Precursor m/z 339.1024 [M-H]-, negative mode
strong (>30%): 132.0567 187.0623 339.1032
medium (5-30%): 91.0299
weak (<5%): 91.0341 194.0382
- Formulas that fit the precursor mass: C18H17ClN4O (+1.7 ppm), C16H21O6P (+6.2 ppm), C15H20F4O2S (-6.9 ppm), C11H16N8O3S (+9.0 ppm); 82 CHNOPSFCl formulas within 10 ppm
- Chemical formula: C18H17ClN4O
- Neutral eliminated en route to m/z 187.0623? C9H9Cl
- What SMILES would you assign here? O=C(NCCc1nnc2ccccn12)C1(c2ccc(Cl)cc2)CC1
- Instrument: Bruker timsTOF Pro 2
- Collision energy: 20/40/60 eV combined
- CCS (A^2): 182.7
